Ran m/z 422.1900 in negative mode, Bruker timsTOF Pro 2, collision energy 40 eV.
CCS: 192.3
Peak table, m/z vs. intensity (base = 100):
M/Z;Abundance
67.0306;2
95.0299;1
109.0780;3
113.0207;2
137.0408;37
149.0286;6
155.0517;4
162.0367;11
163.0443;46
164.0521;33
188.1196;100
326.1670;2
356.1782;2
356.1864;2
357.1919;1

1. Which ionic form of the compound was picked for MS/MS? [M+HCOO]-
2. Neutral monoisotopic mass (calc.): 377.1915
3. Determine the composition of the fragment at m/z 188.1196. C11H14N3-
4. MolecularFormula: C20H25F2N3O2
5. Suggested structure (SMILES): CC(NC(=O)C1CCCOC1c1ccnn1C(C)C)c1ccc(F)cc1F
6. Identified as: (2R,3R)-N-[1-(2,4-difluorophenyl)ethyl]-2-[1-(propan-2-yl)-1H-pyrazol-5-yl]oxane-3-carboxamide
